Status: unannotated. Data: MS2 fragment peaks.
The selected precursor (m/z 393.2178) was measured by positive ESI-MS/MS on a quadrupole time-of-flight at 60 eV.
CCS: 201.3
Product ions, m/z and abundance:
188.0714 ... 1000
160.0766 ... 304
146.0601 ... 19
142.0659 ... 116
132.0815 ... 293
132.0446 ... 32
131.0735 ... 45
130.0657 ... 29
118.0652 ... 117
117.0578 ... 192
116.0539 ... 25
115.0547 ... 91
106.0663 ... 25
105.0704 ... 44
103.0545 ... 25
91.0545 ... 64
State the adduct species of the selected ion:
[M+H]+
Formula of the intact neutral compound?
C24H28N2O3
What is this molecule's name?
1-methyl-N-{[4-(2-methylphenyl)oxan-4-yl]methyl}-2-oxo-1,2,3,4-tetrahydroquinoline-6-carboxamide
Putative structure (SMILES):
Cc1ccccc1C1(CNC(=O)c2ccc3c(c2)CCC(=O)N3C)CCOCC1
